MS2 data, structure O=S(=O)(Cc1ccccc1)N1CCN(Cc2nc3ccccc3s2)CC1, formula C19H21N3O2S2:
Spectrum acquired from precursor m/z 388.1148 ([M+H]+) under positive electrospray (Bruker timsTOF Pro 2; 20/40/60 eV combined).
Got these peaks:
91.055: 100
388.115: 41
189.139: 11
99.092: 10
324.153: 10
253.101: 9
84.068: 4
232.091: 4
148.022: 3
150.037: 3
146.097: 2
97.076: 2
CCS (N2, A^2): 187.2
